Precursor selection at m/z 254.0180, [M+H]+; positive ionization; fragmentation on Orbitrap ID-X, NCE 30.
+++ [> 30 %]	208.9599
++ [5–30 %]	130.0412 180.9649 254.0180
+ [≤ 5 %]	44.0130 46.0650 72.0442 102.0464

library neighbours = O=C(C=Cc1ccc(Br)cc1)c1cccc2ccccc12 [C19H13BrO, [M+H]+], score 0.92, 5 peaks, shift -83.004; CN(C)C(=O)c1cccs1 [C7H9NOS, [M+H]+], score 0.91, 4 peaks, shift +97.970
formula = C11H12BrNO
precursor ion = C11H13BrNO+
fragments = 208.9599 C9H6BrO+, 180.9649 C8H6Br+, 130.0412 C9H6O+
class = Cinnamic acid amides
smiles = C(=Cc1cccc(Br)c1)C(=O)NCC
name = Cinromide
